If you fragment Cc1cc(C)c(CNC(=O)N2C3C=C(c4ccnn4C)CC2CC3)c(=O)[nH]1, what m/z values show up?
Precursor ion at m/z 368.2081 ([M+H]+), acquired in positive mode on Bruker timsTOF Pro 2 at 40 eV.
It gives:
strong (>30%): 136.0762
medium (5-30%): 147.0922 173.1077 190.1344
weak (<5%): 91.0551 95.0611 108.0813
Collision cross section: 192.2
